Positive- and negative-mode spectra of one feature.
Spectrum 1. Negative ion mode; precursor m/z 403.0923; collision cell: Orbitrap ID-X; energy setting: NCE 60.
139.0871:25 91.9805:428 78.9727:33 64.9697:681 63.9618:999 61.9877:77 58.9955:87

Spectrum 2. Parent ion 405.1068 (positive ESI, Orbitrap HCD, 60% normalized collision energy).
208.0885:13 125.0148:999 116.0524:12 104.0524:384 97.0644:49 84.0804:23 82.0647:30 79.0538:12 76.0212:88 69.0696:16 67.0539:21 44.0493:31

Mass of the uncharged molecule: 404.0996 from 403.0923 as [M-H]-, 404.0995 from 405.1068 as [M+H]+.
1. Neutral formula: C17H25ClN2O3S2
2. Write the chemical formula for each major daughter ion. from the [M-H]- precursor, 91.9805 CH2NO2S-; 78.9727 HNO2S-; 64.9697 HO2S-; 63.9618 O2S-; 58.9955 C2H3S-
3. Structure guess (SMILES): O=S(=O)(Cc1ccccc1Cl)NCC1(N2CCSCC2)CCOCC1
